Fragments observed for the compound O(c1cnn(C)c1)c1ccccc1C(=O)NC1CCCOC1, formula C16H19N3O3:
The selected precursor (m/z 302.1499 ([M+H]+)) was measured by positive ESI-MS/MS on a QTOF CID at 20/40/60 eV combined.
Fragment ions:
> 30 %: 201.0664
5–30 %: 302.1502	174.0557	147.0446	146.0606	133.0292	121.0289
≤ 5 %: 160.0398
